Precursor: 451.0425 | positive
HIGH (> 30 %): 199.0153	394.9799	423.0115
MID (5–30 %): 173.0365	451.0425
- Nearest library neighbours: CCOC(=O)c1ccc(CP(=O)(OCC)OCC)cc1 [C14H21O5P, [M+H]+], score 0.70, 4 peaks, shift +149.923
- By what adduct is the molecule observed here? [M+H]+
- MolecularFormula: C19H20BrN2O4P
- State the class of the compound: Benzenoids > Benzene and substituted derivatives > Anilides
- What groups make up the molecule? amide; nitrile; benzene ring; aryl bromide
- Which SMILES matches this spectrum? CCOP(=O)(Cc1ccc(C(=O)Nc2ccc(Br)cc2C#N)cc1)OCC
- Proper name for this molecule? Ibrolipim
- MS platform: Orbitrap ID-X
- CE: NCE 20%
